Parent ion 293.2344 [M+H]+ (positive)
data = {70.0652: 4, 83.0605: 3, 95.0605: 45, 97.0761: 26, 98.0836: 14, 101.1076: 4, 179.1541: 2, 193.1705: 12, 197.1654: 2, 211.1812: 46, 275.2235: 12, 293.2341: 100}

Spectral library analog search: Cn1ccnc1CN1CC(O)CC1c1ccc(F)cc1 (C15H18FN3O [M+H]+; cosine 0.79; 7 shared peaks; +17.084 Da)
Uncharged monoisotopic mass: 292.2263
Elemental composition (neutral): C16H28N4O
Main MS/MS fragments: 211.1812 C12H23N2O+; 97.0761 C5H9N2+; 95.0605 C5H7N2+
Q: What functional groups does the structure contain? alcohol; tertiary amine; piperazine; imidazole
Enter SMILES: Cn1ccnc1CN1CCN(CC2(O)CCCCC2)CC1
MS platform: Bruker timsTOF Pro 2
CE: 20/40/60 eV combined
CCS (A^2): 167.1
